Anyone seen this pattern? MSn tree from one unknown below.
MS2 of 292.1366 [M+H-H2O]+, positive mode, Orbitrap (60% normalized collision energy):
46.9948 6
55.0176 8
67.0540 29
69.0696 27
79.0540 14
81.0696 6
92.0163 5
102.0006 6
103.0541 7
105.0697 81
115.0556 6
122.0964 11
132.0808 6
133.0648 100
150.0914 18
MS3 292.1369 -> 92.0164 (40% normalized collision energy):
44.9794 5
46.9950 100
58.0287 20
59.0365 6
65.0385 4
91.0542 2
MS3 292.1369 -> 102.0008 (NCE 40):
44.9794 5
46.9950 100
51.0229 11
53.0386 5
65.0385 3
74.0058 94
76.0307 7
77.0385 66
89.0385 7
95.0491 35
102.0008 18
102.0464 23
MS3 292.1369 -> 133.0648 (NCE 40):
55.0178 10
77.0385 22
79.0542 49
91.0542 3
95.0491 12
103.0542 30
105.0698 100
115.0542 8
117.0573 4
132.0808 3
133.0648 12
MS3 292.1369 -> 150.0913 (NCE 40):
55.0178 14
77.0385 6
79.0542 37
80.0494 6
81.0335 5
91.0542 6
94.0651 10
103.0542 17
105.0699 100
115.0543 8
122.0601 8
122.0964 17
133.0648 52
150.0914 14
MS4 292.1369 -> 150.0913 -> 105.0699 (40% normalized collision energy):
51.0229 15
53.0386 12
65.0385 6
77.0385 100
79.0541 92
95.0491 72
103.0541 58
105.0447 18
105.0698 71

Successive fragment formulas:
C16H22NO2S+ -(C14H16O)-> C2H6NOS+
C16H22NO2S+ -(C13H18O)-> C3H4NOS+
C16H22NO2S+ -(C7H13NOS)-> C9H9O+
C16H22NO2S+ -(C7H10OS)-> C9H12NO+ -(CH3NO)-> C8H9+
Q: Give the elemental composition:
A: C16H23NO3S
Q: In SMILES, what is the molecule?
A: O=C(CSC1CCCC1)NCC1(O)CCCc2occc21
